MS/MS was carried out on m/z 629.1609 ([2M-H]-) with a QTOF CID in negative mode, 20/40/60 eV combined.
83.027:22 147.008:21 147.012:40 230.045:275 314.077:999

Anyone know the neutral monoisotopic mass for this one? 315.0831
What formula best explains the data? C13H12F3N3O3
Identify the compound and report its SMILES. CCC(NC(=O)c1cc(F)c(F)c(O)c1F)c1noc(C)n1
